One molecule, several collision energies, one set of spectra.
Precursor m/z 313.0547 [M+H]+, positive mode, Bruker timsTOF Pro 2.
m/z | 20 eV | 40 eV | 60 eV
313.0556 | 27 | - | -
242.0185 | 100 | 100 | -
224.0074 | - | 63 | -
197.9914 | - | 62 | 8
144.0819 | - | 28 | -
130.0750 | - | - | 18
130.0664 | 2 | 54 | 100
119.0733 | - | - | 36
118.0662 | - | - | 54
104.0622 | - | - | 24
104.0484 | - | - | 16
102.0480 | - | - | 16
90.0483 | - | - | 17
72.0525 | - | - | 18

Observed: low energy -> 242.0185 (C10H13BrNO+) base peak; high energy -> 130.0664 (C9H8N+) base peak.
Question: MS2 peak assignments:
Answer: 242.0185 C10H13BrNO+; 224.0074 C10H11BrN+; 197.9914 C8H9BrN+; 144.0819 C10H10N+; 130.0750 C5H10N2O2+; 130.0664 C9H8N+; 104.0622 C8H8+; 102.0480 C8H6+
Question: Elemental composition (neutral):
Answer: C13H17BrN2O2
Question: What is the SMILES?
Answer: CC(N)C(=O)N1CCOC(c2ccccc2Br)C1
Question: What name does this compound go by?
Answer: (2R)-2-amino-1-[2-(2-bromophenyl)morpholin-4-yl]propan-1-one
